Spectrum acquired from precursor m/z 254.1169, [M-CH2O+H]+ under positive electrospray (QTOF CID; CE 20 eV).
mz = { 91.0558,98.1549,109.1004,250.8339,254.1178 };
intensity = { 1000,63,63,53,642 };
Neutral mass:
283.1208
Candidate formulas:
C9H21N3O5S (0.0 ppm), C17H17NO3 (-2.3 ppm), C8H19FN5O3P (-2.7 ppm), C9H19ClFN5O2 (-3.3 ppm); 24 CHNOPSFCl formulas within 10 ppm
Formula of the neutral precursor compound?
C17H17NO3
Interpreted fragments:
91.0558 C7H7+
Diagnostic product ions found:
91.0558 = benzyl/tropylium
Structural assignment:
COc1cccc(CC(=O)N2CCOc3ccccc32)c1
